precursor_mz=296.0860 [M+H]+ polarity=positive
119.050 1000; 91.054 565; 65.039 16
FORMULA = C16H13N3OS
FRAGMENTS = 119.050 C8H7O+, 91.054 C7H7+
RDBE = 12
SMILES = Cc1ccc(C(=O)Nc2nc(-c3ccccc3)ns2)cc1
INSTRUMENT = Bruker timsTOF Pro 2
COLLISION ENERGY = 40 eV
CCS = 167.9
